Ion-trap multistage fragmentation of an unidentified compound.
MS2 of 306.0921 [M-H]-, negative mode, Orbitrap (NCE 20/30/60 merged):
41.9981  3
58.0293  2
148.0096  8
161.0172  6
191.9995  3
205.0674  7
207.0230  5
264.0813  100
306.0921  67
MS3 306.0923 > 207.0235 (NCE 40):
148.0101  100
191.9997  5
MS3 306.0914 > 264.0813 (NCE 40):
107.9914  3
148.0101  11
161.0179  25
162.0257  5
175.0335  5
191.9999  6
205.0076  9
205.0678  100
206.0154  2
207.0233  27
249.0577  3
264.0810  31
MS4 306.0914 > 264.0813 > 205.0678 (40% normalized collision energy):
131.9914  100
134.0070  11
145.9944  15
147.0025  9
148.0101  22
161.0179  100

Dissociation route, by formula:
C14H16N3O3S- -(C5H9NO)-> C9H7N2O2S-
C14H16N3O3S- -(C2H2O)-> C12H14N3O2S- -(C2H3O2)-> C10H11N3S-
Formula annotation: C14H17N3O3S
Tentative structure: COC(=O)c1cnc(NCCCNC(C)=O)c2ccsc12
